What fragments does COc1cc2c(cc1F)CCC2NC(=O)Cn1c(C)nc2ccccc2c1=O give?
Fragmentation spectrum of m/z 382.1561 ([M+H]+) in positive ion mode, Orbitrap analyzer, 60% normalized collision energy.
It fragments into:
109.0446 558 C7H6F+
115.0541 68 C9H7+
117.0697 102 C9H9+
125.0395 112 C7H6FO+
132.0442 22 C8H6NO+
133.0446 52 C9H6F+
134.0524 77 C9H7F+
135.0603 75 C9H8F+
137.0759 43 C9H10F+
144.0442 107 C9H6NO+
145.0646 49 C10H9O+
150.0473 85
161.0708 465 C9H9N2O+
165.0709 999 C10H10FO+
173.0709 352 C10H9N2O+
201.0657 42 C11H9N2O2+
